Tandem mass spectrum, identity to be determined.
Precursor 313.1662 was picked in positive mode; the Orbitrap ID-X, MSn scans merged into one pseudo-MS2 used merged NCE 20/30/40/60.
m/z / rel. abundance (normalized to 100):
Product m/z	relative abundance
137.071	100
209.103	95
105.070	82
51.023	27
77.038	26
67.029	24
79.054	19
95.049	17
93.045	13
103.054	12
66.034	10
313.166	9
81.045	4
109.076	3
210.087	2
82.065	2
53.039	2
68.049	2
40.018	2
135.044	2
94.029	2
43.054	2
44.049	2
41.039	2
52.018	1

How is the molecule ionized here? [M+H]+. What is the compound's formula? C17H20N4O2. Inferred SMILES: CC(NC(=O)c1cc(N2CCOCC2)ncn1)c1ccccc1.
